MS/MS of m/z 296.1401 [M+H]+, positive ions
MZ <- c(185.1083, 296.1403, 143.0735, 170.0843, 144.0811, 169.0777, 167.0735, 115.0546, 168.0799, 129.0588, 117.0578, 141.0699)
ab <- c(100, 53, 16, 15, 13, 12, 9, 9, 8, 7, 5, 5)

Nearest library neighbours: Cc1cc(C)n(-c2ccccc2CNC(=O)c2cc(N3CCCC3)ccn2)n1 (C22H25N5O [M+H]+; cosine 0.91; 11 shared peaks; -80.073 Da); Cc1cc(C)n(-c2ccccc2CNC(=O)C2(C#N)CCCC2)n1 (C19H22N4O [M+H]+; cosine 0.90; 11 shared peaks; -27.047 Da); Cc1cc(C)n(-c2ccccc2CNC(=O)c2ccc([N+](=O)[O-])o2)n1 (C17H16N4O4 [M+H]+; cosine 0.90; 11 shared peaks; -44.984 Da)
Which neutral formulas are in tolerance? C17H17N3O2 (+2.5 ppm), C9H21N5O4S (+4.7 ppm), C12H17F4N3O (+6.9 ppm); 23 CHNOPSFCl formulas within 10 ppm
Suggest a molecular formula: C17H17N3O2
MS2 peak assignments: 185.1083 C12H13N2+; 170.0843 C11H10N2+; 169.0777 C11H9N2+; 168.0799 C12H10N+; 167.0735 C12H9N+
Which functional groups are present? amide, benzene ring, furan, pyrazole
Structure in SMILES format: Cc1cc(C)n(-c2ccccc2CNC(=O)c2ccco2)n1
Title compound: N-{[2-(3,5-dimethyl-1H-pyrazol-1-yl)phenyl]methyl}furan-2-carboxamide
MS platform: Bruker timsTOF Pro 2
Energy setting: 20/40/60 eV combined
Collision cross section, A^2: 165.8
